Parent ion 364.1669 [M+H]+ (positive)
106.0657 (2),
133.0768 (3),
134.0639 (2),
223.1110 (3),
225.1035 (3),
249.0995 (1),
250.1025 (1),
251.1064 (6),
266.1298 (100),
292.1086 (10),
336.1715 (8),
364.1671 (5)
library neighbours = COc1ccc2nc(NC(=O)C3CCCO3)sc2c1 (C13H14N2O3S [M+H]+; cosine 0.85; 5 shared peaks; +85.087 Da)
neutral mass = 363.1583
formula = C21H21N3O3
smiles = COc1cccc(-c2cc(NC(=O)C3CCCO3)n(-c3ccccc3)n2)c1
instrument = Bruker timsTOF Pro 2
collision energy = 40 eV
